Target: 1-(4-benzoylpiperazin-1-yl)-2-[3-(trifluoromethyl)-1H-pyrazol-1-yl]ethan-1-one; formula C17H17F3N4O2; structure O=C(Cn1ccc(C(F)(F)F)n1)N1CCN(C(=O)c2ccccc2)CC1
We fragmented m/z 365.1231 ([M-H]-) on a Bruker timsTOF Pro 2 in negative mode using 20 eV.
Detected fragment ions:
120.0451,3 C7H6NO- | 129.0254,4 C5H3F2N2- | 129.0293,4 | 146.0620,6 | 147.0172,10 C5H2F3N2- | 175.0123,82 C6H2F3N2O- | 189.1020,62 C11H13N2O- | 218.0555,85 C8H7F3N3O- | 253.0596,83 | 365.1240,100 C17H16F3N4O2-
CCS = 189.9
